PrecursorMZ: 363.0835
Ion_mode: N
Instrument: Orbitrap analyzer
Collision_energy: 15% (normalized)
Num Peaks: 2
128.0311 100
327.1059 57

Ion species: [M+Cl]-
Candidate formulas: C17H14F2N4O (+1.6 ppm), C14H15F3N4O2 (-1.9 ppm), C13H19F3O6 (+2.2 ppm), C10H25N4O2PS2 (-4.7 ppm); 29 CHNOPSFCl formulas within 5 ppm
Identify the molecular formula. C17H14F2N4O
Annotated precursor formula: C17H14ClF2N4O-
Structure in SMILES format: Cn1ncc(NC(=O)Nc2ccc(F)cc2F)c1-c1ccccc1
